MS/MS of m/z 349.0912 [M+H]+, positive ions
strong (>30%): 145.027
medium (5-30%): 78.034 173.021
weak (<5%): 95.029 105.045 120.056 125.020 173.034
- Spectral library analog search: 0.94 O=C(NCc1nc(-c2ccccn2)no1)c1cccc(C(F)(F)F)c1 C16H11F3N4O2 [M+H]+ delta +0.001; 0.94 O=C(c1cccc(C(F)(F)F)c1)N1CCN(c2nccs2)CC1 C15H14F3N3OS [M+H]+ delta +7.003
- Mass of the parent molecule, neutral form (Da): 348.0834
- Formula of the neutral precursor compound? C16H11F3N4O2
- Which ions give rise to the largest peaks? 173.021 C8H4F3O+, 145.027 C7H4F3+, 78.034 C5H4N+
- Structure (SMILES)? O=C(NCc1nc(-c2ccccn2)no1)c1ccc(C(F)(F)F)cc1
- Instrument: Bruker timsTOF Pro 2
- CE: 60 eV
- CCS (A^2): 184.8
